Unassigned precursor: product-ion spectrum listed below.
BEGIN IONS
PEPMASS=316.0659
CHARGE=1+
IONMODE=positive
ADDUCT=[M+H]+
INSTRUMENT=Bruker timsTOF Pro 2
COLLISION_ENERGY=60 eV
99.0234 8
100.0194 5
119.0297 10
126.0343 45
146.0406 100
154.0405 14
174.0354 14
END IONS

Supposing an [M+H]+ ion, M works out to 316.0659 - 1.0073 = 315.0586 Da.
Formula: C16H11ClFN3O, +3.7 ppm, RDBE 12 (one of 60 candidates at 10 ppm).
Fragment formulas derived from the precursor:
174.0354 C10H5FNO+, loss of C6H7ClN2
146.0406 C9H5FN+, loss of C7H7ClN2O
126.0343 C9H4N+, loss of C7H8ClFN2O
All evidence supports C16H11ClFN3O with the connectivity CN(C(=O)c1cc(F)cc2cccnc12)c1ccc(Cl)cn1.
